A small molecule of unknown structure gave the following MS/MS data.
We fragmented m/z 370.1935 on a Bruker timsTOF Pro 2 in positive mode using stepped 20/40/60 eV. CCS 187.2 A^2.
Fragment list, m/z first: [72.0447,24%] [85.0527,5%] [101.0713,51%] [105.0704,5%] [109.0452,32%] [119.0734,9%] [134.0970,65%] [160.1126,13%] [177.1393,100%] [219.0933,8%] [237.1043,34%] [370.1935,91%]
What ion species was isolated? [M+H]+
So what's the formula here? C21H24FN3O2
Q: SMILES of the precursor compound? C1C(c2ccccc2)N(C(=O)CNC(=O)Cc2cccc(F)c2)CCN1C
